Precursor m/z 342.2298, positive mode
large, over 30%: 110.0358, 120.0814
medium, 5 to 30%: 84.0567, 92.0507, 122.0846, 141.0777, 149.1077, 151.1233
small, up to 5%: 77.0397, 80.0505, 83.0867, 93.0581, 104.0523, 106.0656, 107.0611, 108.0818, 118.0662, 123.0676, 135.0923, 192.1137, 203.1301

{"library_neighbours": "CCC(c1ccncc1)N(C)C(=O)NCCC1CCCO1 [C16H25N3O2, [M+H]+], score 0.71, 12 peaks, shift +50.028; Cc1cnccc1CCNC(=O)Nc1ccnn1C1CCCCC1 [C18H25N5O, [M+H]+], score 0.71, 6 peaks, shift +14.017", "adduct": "[M+H]+", "candidate_formulas": "C19H27N5O (+2.8 ppm), C15H32FNO6 (+3.4 ppm), C11H31N7O3S (+4.7 ppm), C18H31NO5 (+6.7 ppm), C16H31N5OS (-7.1 ppm); 17 CHNOPSFCl formulas within 10 ppm", "formula": "C19H27N5O", "smiles": "CCC(c1ccncc1)N(C)C(=O)Nc1ccnn1C1CCCCC1", "name": "3-(1-cyclohexyl-1H-pyrazol-5-yl)-1-methyl-1-[1-(pyridin-4-yl)propyl]urea", "instrument": "Bruker timsTOF Pro 2", "collision_energy": "40 eV", "ccs": "181.8"}
